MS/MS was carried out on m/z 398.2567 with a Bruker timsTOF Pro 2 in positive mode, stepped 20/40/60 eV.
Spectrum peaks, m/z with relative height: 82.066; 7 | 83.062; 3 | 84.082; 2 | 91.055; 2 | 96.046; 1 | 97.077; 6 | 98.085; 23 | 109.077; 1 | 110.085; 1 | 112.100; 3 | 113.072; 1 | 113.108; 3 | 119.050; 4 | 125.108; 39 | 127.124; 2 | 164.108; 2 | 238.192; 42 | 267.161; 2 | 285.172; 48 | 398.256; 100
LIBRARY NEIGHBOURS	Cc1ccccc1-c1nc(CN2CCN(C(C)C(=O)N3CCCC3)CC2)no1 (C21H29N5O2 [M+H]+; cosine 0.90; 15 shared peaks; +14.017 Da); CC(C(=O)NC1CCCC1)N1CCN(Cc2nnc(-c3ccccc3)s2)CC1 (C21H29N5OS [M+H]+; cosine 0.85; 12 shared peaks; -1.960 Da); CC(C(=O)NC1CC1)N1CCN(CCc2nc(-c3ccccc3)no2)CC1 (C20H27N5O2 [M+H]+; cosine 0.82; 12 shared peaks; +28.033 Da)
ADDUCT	[M+H]+
FORMULA	C22H31N5O2
SMILES	Cc1ccccc1-c1nc(CN2CCN(C(C)C(=O)NC3CCCC3)CC2)no1
NAME	N-cyclopentyl-2-(4-{[5-(2-methylphenyl)-1,2,4-oxadiazol-3-yl]methyl}piperazin-1-yl)propanamide
